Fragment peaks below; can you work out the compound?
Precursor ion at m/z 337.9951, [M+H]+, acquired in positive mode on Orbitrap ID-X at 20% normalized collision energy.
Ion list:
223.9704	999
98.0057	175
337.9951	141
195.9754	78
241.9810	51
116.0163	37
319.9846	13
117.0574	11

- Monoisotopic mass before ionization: 336.9884
- Precursor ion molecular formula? C13H13BrN3OS+
- What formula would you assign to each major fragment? 223.9704 C9H7BrNO+, 195.9754 C8H7BrN+, 98.0057 C4H4NS+
- Annotate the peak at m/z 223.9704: C9H7BrNO+
- Interpret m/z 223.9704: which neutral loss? C4H6N2S
- What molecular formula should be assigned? C13H12BrN3OS
- Anyone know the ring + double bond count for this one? 9
- Groups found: amide, pyridine, thiazole, aryl bromide
- Proposed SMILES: s1ccnc1CNC(=O)c1cc(Br)cnc1C1CC1
